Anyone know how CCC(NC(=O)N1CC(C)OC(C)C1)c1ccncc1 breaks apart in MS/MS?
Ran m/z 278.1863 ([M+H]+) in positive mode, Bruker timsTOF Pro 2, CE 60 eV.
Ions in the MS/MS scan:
High at m/z 79.0419 [C5H5N+], 106.0529 [C6H6N2+].
Mid at m/z 106.0654 [C7H8N+], 134.0477 [C7H6N2O+], 163.0866 [C9H11N2O+].
Low at m/z 93.0580 [C6H7N+], 120.0810 [C8H10N+], 135.0926 [C8H11N2+].
